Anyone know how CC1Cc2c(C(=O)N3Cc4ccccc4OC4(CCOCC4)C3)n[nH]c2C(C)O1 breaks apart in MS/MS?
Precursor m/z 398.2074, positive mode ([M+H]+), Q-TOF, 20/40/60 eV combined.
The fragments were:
High (30-100%) at m/z 135.0561 [C7H7N2O+]; 179.0824 [C9H11N2O2+]; 292.1664 [C15H22N3O3+].
Mid (5-30%) at m/z 97.0652 [C6H9O+]; 107.0496 [C7H7O+]; 398.2081 [C22H28N3O4+].
